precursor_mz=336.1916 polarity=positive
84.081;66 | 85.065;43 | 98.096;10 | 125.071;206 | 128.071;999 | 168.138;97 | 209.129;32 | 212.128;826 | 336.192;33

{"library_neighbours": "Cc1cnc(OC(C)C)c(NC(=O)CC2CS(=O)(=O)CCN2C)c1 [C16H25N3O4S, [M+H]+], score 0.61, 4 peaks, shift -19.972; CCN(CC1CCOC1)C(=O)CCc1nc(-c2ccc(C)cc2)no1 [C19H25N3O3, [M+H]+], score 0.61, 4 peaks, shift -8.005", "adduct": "[M+H]+", "candidate_formulas": "C17H25N3O4 (-0.5 ppm), C12H26ClN7O2 (+2.0 ppm), C12H25F4N3O3 (+3.3 ppm), C10H22FN9O3 (+4.1 ppm), C18H21N7 (-4.5 ppm); 14 CHNOPSFCl formulas within 5 ppm", "formula": "C17H25N3O4", "fragments": "212.128 C11H18NO3+, 128.071 C6H10NO2+, 125.071 C6H9N2O+", "groups": "carbamate, piperidine, pyrimidine", "smiles": "n1c(C)cc(OC2CCCN(C(=O)OC3CCOCC3)C2)nc1C", "instrument": "Orbitrap ID-X", "collision_energy": "20% (normalized)"}
